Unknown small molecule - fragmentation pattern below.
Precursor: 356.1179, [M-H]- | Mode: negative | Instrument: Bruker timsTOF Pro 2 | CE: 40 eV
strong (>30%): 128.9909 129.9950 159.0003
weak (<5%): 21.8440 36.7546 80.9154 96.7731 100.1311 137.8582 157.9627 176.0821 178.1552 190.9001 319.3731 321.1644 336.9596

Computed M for [M-H]-: 356.1179 + 1.0073 = 357.1252
Mass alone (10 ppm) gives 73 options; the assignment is C16H21ClFN3O3, error -1.0 ppm, RDBE 7.
Which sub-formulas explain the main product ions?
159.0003 C10H4Cl-, loss of C6H16FN3O3
128.9909 C6H3ClF-, loss of C10H17N3O3
Product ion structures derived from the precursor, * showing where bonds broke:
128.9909 *c1ccc(Cl)c(F)c1
Result: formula C16H21ClFN3O3, SMILES CCNC(=O)NC(=O)C(C)NC1CCOC1c1ccc(Cl)c(F)c1
